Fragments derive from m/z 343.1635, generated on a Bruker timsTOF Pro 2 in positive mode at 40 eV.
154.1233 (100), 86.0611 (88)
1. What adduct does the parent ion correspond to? [M+H]+
2. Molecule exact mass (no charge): 342.1555
3. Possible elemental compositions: C12H19FN8O3 (-0.6 ppm), C14H31ClN2OS2 (-1.2 ppm), C17H21F3N2O2 (+2.1 ppm), C11H26N4O6S (-3.2 ppm), C10H18F4N8O (+6.6 ppm); 57 CHNOPSFCl formulas within 10 ppm
4. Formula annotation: C17H21F3N2O2
5. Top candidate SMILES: O=C(Nc1cccc(C(F)(F)F)c1)C1COCCN1C1CCCC1
6. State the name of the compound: 4-cyclopentyl-N-[3-(trifluoromethyl)phenyl]morpholine-3-carboxamide
